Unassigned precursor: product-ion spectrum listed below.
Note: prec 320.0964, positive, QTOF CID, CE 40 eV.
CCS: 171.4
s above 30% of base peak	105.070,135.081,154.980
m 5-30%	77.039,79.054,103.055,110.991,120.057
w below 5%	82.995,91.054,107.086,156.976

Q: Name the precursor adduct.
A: [M+H]+
Q: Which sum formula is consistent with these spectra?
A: C16H17NO4S
Q: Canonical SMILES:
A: COc1ccccc1CCN(C)C(=O)c1ccc(C(=O)O)s1
